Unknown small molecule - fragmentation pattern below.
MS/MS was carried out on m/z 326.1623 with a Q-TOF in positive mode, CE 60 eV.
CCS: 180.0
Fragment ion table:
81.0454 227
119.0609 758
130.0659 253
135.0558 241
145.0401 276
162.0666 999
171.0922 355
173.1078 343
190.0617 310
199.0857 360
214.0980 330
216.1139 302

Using [M+H]+, the arithmetic 326.1623 - 1.0073 gives 325.1550 Da for M.
Considering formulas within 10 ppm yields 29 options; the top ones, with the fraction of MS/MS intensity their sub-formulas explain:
C14H20FN5O3 0.0 ppm, 85%
C17H19N5O2 +3.5 ppm, 100%
C12H20ClN9 +6.2 ppm, 85%
C12H17F2N9 -7.6 ppm, 88%
Fragment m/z 190.0617 (C9H8N3O2+) is derivable from C17H19N5O2 only; C12H17F2N9 lacks the atoms for it.
C17H19N5O2 (+3.5 ppm, RDBE 11) gives the best fit to the product ions.
Diagnostic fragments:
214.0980 C12H12N3O+, loss of C5H8N2O
199.0857 C12H11N2O+, loss of C5H9N3O
190.0617 C9H8N3O2+, loss of C8H12N2
173.1078 C11H13N2+, loss of C6H7N3O2
171.0922 C11H11N2+, loss of C6H9N3O2
162.0666 C8H8N3O+, loss of C9H12N2O
119.0609 C7H7N2+, loss of C10H13N3O2
The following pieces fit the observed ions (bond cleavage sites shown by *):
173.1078 *Nc1cc(*)ccc1N1CCCCC1
171.0922 *Nc1cc(*)ccc1N1CCCCC1
With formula C17H19N5O2, the structure that explains the spectrum is NC(=O)c1ccc(N2CCCCC2)c(NC(=O)c2ccncn2)c1.
